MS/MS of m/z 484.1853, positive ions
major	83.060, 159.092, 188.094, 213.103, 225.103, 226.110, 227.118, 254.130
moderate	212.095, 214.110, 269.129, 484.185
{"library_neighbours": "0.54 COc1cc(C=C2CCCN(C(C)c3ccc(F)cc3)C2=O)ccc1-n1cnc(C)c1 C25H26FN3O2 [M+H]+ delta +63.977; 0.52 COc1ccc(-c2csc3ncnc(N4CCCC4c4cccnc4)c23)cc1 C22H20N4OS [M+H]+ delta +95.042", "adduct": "[M+H]+", "formula": "C26H24F3N3O3", "smiles": "COc1cc(C=C2CCC3COCC(c4cc(F)c(F)c(F)c4)N3C2=O)ccc1-n1cnc(C)c1", "name": "gamma-Secretase Modulators", "instrument": "Orbitrap ID-X", "collision_energy": "NCE 60%"}
